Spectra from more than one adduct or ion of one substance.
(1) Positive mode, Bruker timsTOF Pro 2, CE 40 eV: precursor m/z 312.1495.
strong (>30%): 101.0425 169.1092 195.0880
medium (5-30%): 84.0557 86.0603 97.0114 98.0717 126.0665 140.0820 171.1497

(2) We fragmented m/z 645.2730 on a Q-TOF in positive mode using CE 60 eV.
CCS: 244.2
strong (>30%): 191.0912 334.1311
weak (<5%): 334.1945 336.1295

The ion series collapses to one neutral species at 311.1422 from 312.1495 as [M+H]+; 311.1419 from 645.2730 as [2M+Na]+.
FORMULA	C13H21N5O2S
FRAGMENTS	from the [2M+Na]+ precursor, 334.1311 C13H21N5NaO2S+, 191.0912 C7H12N4NaO+
SMILES	Cn1cnnc1C1CN(C(=O)NCC2CCCS2)CCO1
